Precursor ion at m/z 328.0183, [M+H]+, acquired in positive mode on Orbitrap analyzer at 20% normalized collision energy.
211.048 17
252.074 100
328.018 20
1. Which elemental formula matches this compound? C13H8F3N3S2
2. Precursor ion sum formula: C13H9F3N3S2+
3. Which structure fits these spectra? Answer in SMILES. Cc1nnc(Sc2ccnc3cc(C(F)(F)F)ccc23)s1
